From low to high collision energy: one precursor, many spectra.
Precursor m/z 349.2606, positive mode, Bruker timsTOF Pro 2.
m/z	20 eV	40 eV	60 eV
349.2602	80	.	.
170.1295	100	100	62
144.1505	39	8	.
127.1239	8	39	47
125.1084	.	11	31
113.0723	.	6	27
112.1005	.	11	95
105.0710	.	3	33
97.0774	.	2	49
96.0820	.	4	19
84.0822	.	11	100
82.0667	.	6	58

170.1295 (C8H16N3O+) rules the low-energy spectrum, and 84.0822 (C5H10N+) rules the high-energy one.
ADDUCT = [M+H]+
FORMULA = C19H32N4O2
SMILES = c1(CNC(=O)NCC2CN(C)CCN2C)cccc(COC(C)C)c1
